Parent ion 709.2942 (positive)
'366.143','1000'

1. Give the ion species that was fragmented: [2M+Na]+
2. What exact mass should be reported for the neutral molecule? 343.1532
3. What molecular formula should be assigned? C18H21N3O4
4. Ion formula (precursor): C36H42N6NaO8+
5. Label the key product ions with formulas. 366.143 C18H21N3NaO4+
6. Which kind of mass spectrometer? Bruker timsTOF Pro 2
7. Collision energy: stepped 20/40/60 eV
8. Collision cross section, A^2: 262.5
